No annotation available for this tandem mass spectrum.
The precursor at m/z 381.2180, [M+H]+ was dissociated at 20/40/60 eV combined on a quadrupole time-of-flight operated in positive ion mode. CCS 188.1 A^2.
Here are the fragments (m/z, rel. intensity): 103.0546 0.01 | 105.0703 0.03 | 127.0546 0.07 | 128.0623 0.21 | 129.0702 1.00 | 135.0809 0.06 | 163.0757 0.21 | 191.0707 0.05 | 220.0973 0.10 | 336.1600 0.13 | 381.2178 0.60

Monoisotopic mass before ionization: 380.2100
Precursor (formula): C23H29N2O3+
Which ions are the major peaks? 336.1600 C21H22NO3+; 220.0973 C12H14NO3+; 191.0707 C11H11O3+; 163.0757 C10H11O2+; 135.0809 C9H11O+; 129.0702 C10H9+; 128.0623 C10H8+; 127.0546 C10H7+
Which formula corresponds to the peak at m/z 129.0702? C10H9+
Which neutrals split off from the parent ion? C2H7N (dimethylamine or ethylamine) to 336.1600
Formula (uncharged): C23H28N2O3
Unsaturation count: 11
What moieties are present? amide; methoxy; tertiary amine; benzene ring
Inferred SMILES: COc1ccc2c(c1)CC(C(=O)NCC1(N(C)C)Cc3ccccc3C1)CO2
What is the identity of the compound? N-{[2-(dimethylamino)-2,3-dihydro-1H-inden-2-yl]methyl}-6-methoxy-3,4-dihydro-2H-1-benzopyran-3-carboxamide
